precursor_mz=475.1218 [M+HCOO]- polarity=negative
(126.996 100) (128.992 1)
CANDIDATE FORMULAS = C21H23ClN4O2S (+1.3 ppm), C14H22F3N4O6P (+1.6 ppm), C13H18N8O9 (+9.1 ppm), C14H25F6N2O2PS (-9.9 ppm); 251 CHNOPSFCl formulas within 10 ppm
FORMULA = C21H23ClN4O2S
FRAGMENTS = 126.996 C6H4ClO-
SMILES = CC(CNC(=O)C1CCCN(c2ncnc3sccc23)C1)Oc1ccc(Cl)cc1
INSTRUMENT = Bruker timsTOF Pro 2
COLLISION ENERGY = 40 eV
CCS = 212.2
